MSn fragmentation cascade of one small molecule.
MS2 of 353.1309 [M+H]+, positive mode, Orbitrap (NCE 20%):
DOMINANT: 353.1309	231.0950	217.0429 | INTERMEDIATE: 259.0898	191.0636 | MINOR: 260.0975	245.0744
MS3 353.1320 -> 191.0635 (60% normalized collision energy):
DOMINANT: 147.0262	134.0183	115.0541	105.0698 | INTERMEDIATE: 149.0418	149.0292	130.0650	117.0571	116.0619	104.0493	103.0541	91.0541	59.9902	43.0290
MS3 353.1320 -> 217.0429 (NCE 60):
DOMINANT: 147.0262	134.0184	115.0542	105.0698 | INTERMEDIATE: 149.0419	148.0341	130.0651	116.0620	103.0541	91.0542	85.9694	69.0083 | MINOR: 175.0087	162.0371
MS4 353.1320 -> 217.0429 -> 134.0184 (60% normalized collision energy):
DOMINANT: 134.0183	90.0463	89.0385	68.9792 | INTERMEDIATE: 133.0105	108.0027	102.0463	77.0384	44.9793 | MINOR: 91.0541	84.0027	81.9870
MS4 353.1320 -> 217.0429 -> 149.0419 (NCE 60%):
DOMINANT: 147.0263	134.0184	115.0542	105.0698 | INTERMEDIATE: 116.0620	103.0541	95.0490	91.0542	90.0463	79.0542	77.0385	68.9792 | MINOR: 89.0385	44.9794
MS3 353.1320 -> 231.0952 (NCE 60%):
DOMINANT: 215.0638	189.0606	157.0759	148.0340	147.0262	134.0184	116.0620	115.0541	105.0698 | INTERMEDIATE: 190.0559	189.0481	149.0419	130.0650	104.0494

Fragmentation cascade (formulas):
C20H21N2O2S+ -(C10H10O2)-> C10H11N2S+
C20H21N2O2S+ -(C9H12O)-> C11H9N2OS+
C20H21N2O2S+ -(C7H6O2)-> C13H15N2S+
MolecularFormula: C20H20N2O2S
Identify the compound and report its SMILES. CCC(Oc1ccccc1)C(=O)Nc1nc(-c2ccccc2)c(C)s1
